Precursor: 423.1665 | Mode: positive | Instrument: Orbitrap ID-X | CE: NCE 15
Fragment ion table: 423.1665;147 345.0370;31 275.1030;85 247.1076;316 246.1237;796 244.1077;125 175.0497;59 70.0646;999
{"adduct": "[M+H]+", "neutral_mass": "422.1590", "precursor_ion": "C22H23N4O5+", "fragments": "247.1076 C13H15N2O3+, 246.1237 C13H16N3O2+, 244.1077 C13H14N3O2+, 175.0497 C9H7N2O2+, 70.0646 C4H8N+", "diagnostic_ions": "70.0646 = pyrrolinium (proline/pyrrolidine immonium)", "formula": "C22H22N4O5", "rdbe": "14", "groups": "methoxy, urea, benzene ring, pyrrolidine", "smiles": "COc1ccc(-c2noc(C3CCCN3C(=O)Nc3ccc4c(c3)OCCO4)n2)cc1"}
